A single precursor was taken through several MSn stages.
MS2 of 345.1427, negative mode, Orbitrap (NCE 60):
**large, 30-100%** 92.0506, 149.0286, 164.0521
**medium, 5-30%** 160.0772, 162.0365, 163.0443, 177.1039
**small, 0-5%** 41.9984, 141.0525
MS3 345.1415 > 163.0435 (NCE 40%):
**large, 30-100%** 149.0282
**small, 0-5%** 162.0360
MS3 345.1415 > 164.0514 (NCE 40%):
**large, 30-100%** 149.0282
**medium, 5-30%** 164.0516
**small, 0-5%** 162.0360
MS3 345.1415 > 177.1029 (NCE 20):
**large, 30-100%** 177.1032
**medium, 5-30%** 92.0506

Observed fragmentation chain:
C19H19F2N2O2- -(C10H13FNO)-> C9H6FNO-
C19H19F2N2O2- -(C10H12FNO)-> C9H7FNO-
C19H19F2N2O2- -(C9H6F2O)-> C10H13N2O-
1. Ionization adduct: [M-H]-
2. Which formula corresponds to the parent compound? C19H20F2N2O2
3. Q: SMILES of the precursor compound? CC(C(=O)NC(C)(C)C(=O)Nc1ccccc1)c1c(F)cccc1F
